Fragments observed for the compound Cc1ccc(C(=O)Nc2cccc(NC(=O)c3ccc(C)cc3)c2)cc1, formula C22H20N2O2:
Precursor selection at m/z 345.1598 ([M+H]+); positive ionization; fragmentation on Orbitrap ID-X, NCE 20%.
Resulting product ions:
m/z 93.069 ... 0.03 C7H9+ | 119.049 ... 0.15 C8H7O+ | 253.097 ... 0.12 C15H13N2O2+ | 327.149 ... 0.19 C22H19N2O+ | 345.159 ... 1.00 C22H21N2O2+.
